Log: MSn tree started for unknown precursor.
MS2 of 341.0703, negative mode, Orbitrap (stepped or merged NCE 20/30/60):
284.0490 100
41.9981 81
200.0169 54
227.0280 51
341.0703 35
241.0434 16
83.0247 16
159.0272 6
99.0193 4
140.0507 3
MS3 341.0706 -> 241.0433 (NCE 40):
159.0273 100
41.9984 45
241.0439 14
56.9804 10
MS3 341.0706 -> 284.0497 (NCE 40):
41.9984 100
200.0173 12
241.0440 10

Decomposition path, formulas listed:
C16H13N4O3S- -(C3H4N2O2)-> C13H9N2OS-
C16H13N4O3S- -(C2H3NO)-> C14H10N3O2S-
{"adduct": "[M-H]-", "formula": "C16H14N4O3S", "smiles": "CNC(=O)NC(=O)Cn1cnc2sc(-c3ccccc3)cc2c1=O"}
